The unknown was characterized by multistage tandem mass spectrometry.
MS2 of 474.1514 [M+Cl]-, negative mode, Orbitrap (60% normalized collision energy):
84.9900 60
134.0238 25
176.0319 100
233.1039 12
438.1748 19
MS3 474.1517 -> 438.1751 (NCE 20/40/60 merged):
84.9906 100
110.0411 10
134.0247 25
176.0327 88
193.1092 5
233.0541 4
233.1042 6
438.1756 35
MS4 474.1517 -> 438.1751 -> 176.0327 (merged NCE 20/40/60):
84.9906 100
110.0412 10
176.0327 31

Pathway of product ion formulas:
C20H24ClF3N5O3- -(ClH)-> C20H23F3N5O3- -(C13H18N4O2)-> C7H5F3NO-
Question: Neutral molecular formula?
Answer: C20H24F3N5O3
Question: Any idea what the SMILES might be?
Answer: Cn1nc(C2CCN(CC(=O)Nc3ccc(OC(F)(F)F)cc3)CC2)n(C2CC2)c1=O
